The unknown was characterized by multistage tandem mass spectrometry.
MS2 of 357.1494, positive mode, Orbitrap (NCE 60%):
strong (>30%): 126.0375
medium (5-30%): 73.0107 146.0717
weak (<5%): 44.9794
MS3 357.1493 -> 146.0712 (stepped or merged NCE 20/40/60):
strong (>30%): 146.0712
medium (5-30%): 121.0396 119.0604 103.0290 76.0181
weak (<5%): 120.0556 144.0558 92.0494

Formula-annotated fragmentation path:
C17H21N6OS+ -(C9H13N3OS)-> C8H8N3+
Adduct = [M+H]+
Formula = C17H20N6OS
Smiles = Cc1csc(C(C)NC(=O)N2CCN(c3ccc(C#N)cn3)CC2)n1
